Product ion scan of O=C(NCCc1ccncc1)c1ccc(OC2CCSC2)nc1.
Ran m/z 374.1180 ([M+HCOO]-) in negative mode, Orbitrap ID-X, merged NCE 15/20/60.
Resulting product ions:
41.9980	4	CNO-
44.9977	37
92.0500	73	C6H6N-
328.1126	100	C17H18N3O2S-
